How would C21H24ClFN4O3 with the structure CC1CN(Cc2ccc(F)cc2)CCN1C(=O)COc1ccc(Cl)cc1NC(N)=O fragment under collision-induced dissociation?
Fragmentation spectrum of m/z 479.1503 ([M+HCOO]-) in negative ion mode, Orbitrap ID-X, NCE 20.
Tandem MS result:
strong (>30%): 182.0010 433.1423
medium (5-30%): 41.9983 390.1369
weak (<5%): 154.0063
